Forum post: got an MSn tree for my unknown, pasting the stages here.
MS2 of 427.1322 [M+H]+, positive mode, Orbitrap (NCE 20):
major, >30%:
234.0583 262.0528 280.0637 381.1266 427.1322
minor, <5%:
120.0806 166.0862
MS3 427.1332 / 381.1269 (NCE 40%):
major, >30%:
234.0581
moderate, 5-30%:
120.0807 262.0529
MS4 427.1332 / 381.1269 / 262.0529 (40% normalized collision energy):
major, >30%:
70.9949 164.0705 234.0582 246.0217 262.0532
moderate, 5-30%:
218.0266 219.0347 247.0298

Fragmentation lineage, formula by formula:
C22H23N2O5S+, minus CH2O2 gives C21H21N2O3S+, minus C8H9N gives C13H12NO3S+
formula: C22H22N2O5S
smiles: COc1cccc(-c2nc(CC(=O)NC(Cc3ccccc3)C(=O)O)cs2)c1OC
